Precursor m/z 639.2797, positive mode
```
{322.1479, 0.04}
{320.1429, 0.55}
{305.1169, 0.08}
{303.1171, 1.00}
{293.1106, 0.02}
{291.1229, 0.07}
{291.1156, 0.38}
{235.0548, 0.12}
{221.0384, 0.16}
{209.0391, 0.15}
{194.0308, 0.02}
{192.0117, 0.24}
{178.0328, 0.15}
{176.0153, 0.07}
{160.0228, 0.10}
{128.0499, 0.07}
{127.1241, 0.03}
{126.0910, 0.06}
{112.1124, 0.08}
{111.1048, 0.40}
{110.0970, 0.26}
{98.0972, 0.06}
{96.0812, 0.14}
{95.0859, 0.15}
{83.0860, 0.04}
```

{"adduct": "[2M+H]+", "formula": "C16H21N3O2S", "smiles": "CC1CCCN(S(=O)(=O)c2cccc3cccnc23)C1CN", "instrument": "Bruker timsTOF Pro 2", "collision_energy": "60 eV", "ccs": "246.0"}
